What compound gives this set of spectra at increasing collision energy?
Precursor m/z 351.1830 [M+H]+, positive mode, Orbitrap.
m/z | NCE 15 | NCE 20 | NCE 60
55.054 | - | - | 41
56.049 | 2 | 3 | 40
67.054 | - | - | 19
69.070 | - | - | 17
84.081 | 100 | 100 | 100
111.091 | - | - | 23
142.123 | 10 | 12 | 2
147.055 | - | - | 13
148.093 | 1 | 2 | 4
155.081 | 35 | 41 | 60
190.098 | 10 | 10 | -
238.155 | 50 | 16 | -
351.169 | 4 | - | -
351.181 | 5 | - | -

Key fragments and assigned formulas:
238.155 C12H20N3O2+; 190.098 C10H12N3O+; 155.081 C7H11N2O2+; 147.055 C8H7N2O+; 111.091 C6H11N2+; 84.081 C5H10N+; 69.070 C5H9+; 67.054 C5H7+
What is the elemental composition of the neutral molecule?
C17H23FN4O3
Give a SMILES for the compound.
O=C1NCCCCC1NC(=O)N1CCC(Oc2ncccc2F)CC1
